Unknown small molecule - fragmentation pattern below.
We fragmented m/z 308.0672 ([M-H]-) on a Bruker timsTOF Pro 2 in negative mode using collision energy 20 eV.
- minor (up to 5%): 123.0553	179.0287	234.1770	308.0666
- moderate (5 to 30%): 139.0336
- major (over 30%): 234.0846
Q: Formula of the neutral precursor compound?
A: C14H13F2N3OS
Q: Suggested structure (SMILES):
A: Cc1cc(C)nc(SCC(=O)Nc2ccc(F)c(F)c2)n1
